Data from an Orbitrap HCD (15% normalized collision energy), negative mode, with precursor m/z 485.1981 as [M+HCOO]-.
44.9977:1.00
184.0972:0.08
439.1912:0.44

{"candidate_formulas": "C23H34Cl2N2O2 (+0.4 ppm), C22H28N6O2S (+1.0 ppm), C21H33ClN4O2S (-3.1 ppm), C23H29N4O3P (+4.9 ppm); 80 CHNOPSFCl formulas within 5 ppm", "formula": "C22H28N6O2S", "precursor_ion": "C23H29N6O4S-", "fragments": "439.1912 C22H27N6O2S-", "neutral_losses": "CH2O2 (formic acid from the adduct) to 439.1912", "rdbe": "12", "smiles": "CSc1ccc(CNC(=O)Cn2nc3c(N4CC(C)CC(C)C4)nccn3c2=O)cc1"}
